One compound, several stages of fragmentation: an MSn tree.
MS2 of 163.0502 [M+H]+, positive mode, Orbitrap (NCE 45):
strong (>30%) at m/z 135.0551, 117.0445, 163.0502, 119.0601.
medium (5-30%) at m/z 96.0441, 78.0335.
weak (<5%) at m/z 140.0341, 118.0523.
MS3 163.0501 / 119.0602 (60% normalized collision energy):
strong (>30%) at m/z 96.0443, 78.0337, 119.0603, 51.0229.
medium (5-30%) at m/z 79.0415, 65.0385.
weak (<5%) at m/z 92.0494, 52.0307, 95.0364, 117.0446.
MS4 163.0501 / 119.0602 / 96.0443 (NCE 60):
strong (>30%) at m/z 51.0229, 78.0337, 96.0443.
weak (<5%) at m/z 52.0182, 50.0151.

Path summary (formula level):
C8H7N2O2+, minus CO2 gives C7H7N2+
1. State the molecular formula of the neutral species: C8H6N2O2
2. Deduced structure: O=C(O)c1ccc2nccn2c1
